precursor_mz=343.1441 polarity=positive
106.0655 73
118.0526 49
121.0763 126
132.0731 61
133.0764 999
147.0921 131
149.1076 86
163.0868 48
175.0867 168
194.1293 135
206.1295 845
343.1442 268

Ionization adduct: [M+H]+. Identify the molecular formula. C14H22N4O4S. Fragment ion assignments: 206.1295 C11H16N3O+, 194.1293 C10H16N3O+, 175.0867 C10H11N2O+, 147.0921 C9H11N2+, 133.0764 C8H9N2+. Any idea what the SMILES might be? CN1C(=O)CCC(CNS(=O)(=O)C2COC2)C1c1cnn(C)c1. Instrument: Bruker timsTOF Pro 2. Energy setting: stepped 20/40/60 eV. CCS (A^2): 179.3.
